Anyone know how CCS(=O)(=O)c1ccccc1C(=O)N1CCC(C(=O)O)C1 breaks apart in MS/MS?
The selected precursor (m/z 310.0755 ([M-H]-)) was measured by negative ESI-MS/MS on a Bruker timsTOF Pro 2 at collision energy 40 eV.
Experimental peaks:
strong (>30%): 141.0011 [C6H5O2S-] 93.0014 [C2H5O2S-]
medium (5-30%): 63.9616 [O2S-] 169.0337 [C8H9O2S-] 114.0560 [C5H8NO2-] 120.0465 [C7H6NO-] 195.0127 [C9H7O3S-] 77.0398 [C6H5-]
weak (<5%): 174.0923 [C11H12NO-] 139.9930 [C6H4O2S-]
Collision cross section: 182.6
